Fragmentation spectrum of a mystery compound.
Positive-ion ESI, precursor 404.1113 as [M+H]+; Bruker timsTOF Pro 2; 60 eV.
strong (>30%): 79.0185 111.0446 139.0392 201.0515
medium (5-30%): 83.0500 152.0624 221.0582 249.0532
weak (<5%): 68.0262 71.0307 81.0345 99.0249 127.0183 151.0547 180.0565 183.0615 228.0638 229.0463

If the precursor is [M+H]+, then M = 404.1113 - 1.0073 = 403.1040 Da.
formula_candidates=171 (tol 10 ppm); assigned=C21H16F3NO4; error=+2.2 ppm; rdbe=13
The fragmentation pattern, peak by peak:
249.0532 C14H8F3O+, loss of C7H9NO3
201.0515 C13H7F2+, loss of C8H10FNO4
152.0624 C12H8+, loss of C9H9F3NO4
139.0392 C7H7O3+, loss of C14H10F3NO
83.0500 C5H7O+, loss of C16H10F3NO3
Cleaved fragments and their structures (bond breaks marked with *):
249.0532 *C(=O)c1ccccc1-c1ccc(C(F)(F)F)cc1
152.0624 *c1ccc(-c2ccccc2*)cc1
139.0392 *Cc1ccc(C(=O)OC)o1
83.0500 *Cc1ccc(*)o1
Verdict: methyl 5-({[4'-(trifluoromethyl)-[1,1'-biphenyl]-2-yl]formamido}methyl)furan-2-carboxylate, formula C21H16F3NO4, SMILES COC(=O)c1ccc(CNC(=O)c2ccccc2-c2ccc(C(F)(F)F)cc2)o1.
